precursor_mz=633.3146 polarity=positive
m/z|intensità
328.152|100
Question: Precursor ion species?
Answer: [2M+Na]+
Question: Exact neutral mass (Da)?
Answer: 305.1627
Question: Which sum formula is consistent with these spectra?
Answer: C17H23NO4
Question: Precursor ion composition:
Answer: C34H46N2NaO8+
Question: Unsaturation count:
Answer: 7
Question: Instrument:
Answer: Bruker timsTOF Pro 2
Question: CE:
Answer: 20 eV
Question: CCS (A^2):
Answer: 244.3
